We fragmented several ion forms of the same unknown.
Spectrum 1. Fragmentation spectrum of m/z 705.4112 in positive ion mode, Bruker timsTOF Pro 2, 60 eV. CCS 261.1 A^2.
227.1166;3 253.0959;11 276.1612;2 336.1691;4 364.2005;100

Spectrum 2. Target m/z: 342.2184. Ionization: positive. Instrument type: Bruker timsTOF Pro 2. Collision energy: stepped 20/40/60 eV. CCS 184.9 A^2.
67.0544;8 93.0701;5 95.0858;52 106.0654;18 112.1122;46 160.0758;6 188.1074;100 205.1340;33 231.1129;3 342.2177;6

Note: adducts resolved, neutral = 341.2110 from 705.4112 as [2M+Na]+; 341.2111 from 342.2184 as [M+H]+.
{"formula": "C20H27N3O2", "fragments": "from the [M+H]+ precursor, 205.1340 C12H17N2O+, 188.1074 C12H14NO+, 112.1122 C7H14N+, 106.0654 C7H8N+, 95.0858 C7H11+", "smiles": "O=C(NCc1cccc(NC(=O)C2CCC2)c1)NCC1CC=CCC1", "name": "N-{3-[({[(cyclohex-3-en-1-yl)methyl]carbamoyl}amino)methyl]phenyl}cyclobutanecarboxamide"}
